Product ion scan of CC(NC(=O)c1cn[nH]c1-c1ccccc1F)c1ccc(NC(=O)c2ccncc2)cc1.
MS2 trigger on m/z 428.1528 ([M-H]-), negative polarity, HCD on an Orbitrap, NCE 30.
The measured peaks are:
223.0869 , 100.0 / 204.0570 , 7.0 / 184.0508 , 75.1
